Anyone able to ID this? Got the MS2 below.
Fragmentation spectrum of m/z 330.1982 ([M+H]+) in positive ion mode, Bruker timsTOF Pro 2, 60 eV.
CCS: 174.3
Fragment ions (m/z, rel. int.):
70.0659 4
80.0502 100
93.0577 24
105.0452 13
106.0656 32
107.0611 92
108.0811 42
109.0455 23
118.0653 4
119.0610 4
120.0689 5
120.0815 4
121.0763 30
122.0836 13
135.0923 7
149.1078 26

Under [M+H]+, neutral M equals 330.1982 - 1.0073 = 329.1909 Da.
24 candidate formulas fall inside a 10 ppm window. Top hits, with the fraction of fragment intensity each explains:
C16H25F2N3O2 -1.7 ppm, 100%
C19H24FN3O +1.8 ppm, 100%
C17H29FNO2P -3.3 ppm, 100%
C12H21F2N9 +6.5 ppm, 100%
C16H28FN3OS -8.5 ppm, 100%
C19H24FN3O or C12H21F2N9? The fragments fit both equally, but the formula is C19H24FN3O (+1.8 ppm, RDBE 9).
Explained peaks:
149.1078 C9H13N2+, loss of C10H12FNO
122.0836 C7H10N2+, loss of C12H15FNO
121.0763 C7H9N2+, loss of C12H16FNO
109.0455 C7H6F+, loss of C12H19N3O; fluorobenzyl
108.0811 C7H10N+, loss of C12H15FN2O
106.0656 C7H8N+, loss of C12H17FN2O
93.0577 C6H7N+, loss of C13H18FN2O
With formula C19H24FN3O, the structure that explains the spectrum is CCC(c1ccncc1)N(C)C(=O)NC(C)Cc1ccc(F)cc1.
